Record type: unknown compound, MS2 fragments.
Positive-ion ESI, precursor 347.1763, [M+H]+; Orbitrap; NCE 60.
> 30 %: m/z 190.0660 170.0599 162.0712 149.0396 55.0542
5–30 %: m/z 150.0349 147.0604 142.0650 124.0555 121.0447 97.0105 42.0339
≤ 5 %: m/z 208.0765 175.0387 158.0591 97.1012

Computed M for [M+H]+: 347.1763 - 1.0073 = 346.1690
Mass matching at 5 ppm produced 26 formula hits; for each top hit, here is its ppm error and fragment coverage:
C19H23FN2O3 -0.7 ppm, 97%
C13H24FN6O2P +2.3 ppm, 84%
C12H23FN8OS -2.7 ppm, 70%
Most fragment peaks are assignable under C19H23FN2O3, so it is kept (-0.7 ppm, RDBE 9).
My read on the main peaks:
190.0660 C11H9FNO+, loss of C8H15NO2
170.0599 C11H8NO+, loss of C8H16FNO2
162.0712 C10H9FN+, loss of C9H15NO3
147.0604 C10H8F+, loss of C9H16N2O3
142.0650 C10H8N+, loss of C9H16FNO3
124.0555 C7H7FN+, loss of C12H17NO3
55.0542 C4H7+, loss of C15H17FN2O3
Match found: C19H23FN2O3 / O=C1NC(C)=C(C(=O)OCC2CCCCC2)C(c2ccccc2F)N1
